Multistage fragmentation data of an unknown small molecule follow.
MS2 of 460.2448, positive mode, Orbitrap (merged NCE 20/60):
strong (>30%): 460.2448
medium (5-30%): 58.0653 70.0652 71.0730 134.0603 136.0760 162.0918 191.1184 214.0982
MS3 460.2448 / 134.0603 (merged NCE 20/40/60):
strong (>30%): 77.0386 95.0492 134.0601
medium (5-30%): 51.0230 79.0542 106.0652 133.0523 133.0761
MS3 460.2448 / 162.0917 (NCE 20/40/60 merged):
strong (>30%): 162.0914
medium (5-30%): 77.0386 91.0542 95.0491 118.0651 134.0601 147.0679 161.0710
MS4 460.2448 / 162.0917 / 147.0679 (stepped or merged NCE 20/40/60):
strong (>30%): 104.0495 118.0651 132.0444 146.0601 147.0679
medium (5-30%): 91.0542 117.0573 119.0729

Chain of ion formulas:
C25H30N7O2+, minus C17H22N6O gives C8H8NO+
C25H30N7O2+, minus C15H18N6O gives C10H12NO+, minus CH3 gives C9H9NO+
Q: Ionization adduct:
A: [M+H]+
Q: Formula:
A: C25H29N7O2
Q: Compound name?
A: ERK5-IN-1
Q: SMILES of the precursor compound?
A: COc1cc(N2CCN(C)CC2)ccc1Nc1ncc2c(n1)N(C)c1ccccc1C(=O)N2C
